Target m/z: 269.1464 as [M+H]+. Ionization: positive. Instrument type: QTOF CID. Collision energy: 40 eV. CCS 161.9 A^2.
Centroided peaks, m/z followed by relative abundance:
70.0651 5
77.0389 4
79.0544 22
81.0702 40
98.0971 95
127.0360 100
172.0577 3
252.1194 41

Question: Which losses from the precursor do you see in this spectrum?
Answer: H3N (ammonia) to 252.1194
Question: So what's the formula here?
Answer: C14H18F2N2O
Question: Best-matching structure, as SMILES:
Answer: O=C(Cc1cc(F)ccc1F)NCC1CCCCN1
